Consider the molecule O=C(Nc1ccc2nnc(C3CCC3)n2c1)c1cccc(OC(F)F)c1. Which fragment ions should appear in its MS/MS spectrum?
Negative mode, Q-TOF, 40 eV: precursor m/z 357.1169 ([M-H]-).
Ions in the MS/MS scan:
{357.1160, 3}
{329.0860, 100}
{309.0797, 12}
{279.0891, 6}
{266.0746, 3}
{262.0861, 5}
{261.0787, 8}
{236.0827, 5}
{213.0776, 3}
{185.0467, 70}
{157.0519, 6}
{123.0264, 10}
